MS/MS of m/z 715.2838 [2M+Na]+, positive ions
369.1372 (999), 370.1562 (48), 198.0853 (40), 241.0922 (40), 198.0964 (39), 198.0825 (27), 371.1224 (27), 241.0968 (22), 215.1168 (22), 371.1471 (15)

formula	C17H22N4O2S
precursor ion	C34H44N8NaO4S2+
rdbe	9
instrument	Bruker timsTOF Pro 2
collision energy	60 eV
ccs	254.1
